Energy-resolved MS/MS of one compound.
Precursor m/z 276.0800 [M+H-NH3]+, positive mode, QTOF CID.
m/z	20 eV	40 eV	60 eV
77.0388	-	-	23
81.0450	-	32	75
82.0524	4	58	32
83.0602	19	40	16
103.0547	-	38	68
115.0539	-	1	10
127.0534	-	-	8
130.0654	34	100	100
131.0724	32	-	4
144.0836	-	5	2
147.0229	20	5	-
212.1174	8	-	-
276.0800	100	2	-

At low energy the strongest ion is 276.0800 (C13H14N3O2S+), but at high energy 130.0654 (C9H8N+) outgrows it.
- Main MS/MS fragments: 131.0724 C9H9N+, 130.0654 C9H8N+, 103.0547 C8H7+, 83.0602 C4H7N2+, 82.0524 C4H6N2+, 81.0450 C4H5N2+, 77.0388 C6H5+
- What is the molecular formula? C13H16N4O2S
- Which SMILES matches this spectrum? c12ccccc1C(N)C(NS(=O)(=O)c1cn(C)cn1)C2
- Name: N-[(1R,2R)-1-amino-2,3-dihydro-1H-inden-2-yl]-1-methyl-1H-imidazole-4-sulfonamide
